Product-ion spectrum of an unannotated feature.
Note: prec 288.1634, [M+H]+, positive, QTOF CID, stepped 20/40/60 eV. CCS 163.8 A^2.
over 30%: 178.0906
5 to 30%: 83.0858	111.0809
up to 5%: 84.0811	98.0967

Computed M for [M+H]+: 288.1634 - 1.0073 = 287.1561
Accurate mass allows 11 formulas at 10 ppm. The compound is C14H25NO3S (+2.1 ppm, 3 rings plus double bonds).
How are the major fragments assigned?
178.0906 C7H16NO2S+, loss of C7H10O
111.0809 C7H11O+, loss of C7H15NO2S
84.0811 C5H10N+, loss of C9H16O3S
83.0858 C6H11+, loss of C8H15NO3S
Substructure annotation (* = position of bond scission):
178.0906 *N(C(C)CS(C)(=O)=O)C1CC1
111.0809 *C(=O)CC1CCCC1
84.0811 *C(C)N(*)C1CC1
83.0858 *CC1CCCC1
Our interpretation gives 2-cyclopentyl-N-cyclopropyl-N-(1-methanesulfonylpropan-2-yl)acetamide (C14H25NO3S): C1CCCC1CC(=O)N(C(C)CS(C)(=O)=O)C1CC1
